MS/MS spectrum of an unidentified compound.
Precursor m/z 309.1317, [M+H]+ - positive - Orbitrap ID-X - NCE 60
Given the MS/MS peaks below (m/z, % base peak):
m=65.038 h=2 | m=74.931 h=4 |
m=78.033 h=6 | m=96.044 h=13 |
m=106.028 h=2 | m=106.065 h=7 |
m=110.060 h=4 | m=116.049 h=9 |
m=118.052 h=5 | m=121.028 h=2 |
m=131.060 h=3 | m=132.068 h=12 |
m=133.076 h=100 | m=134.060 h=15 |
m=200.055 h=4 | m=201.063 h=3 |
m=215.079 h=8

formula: C15H15F3N4
smiles: CN(c1ccc(C(F)(F)F)cn1)C1CN(c2ccccn2)C1
